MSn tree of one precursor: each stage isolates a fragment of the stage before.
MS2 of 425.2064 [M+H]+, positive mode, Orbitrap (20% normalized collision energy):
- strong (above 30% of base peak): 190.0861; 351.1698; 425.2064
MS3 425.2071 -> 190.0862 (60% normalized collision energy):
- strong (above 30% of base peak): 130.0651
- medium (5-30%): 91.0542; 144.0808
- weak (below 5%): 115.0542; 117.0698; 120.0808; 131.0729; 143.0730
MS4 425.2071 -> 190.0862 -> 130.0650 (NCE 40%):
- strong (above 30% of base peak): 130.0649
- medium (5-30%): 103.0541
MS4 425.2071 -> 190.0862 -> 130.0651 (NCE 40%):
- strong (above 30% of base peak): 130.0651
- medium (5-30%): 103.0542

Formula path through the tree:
C24H29N2O5+ -(C13H17NO3)-> C11H12NO2+ -(C2H4O2)-> C9H8N+
C24H29N2O5+ -(C13H17NO3)-> C11H12NO2+ -(C2H4O2)-> C9H8N+
FORMULA	C24H28N2O5
SMILES	CCOC(=O)C(CCc1ccccc1)NC1CCc2ccccc2N(CC(=O)O)C1=O
NAME	benazepril
